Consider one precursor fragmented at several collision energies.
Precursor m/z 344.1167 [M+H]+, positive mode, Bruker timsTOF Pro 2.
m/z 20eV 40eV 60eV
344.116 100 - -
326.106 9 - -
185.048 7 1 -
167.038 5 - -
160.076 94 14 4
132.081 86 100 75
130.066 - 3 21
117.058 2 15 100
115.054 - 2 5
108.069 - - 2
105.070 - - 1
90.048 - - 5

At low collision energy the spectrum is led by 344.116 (C18H19ClN3O2+); at high energy, 117.058 (C8H7N+) takes over.
Peak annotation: 160.076 C10H10NO+, 132.081 C9H10N+, 130.066 C9H8N+, 117.058 C8H7N+. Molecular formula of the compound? C18H18ClN3O2. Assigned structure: CC(=O)Nc1ccc(NC(=O)C2CCCc3cccnc32)c(Cl)c1.
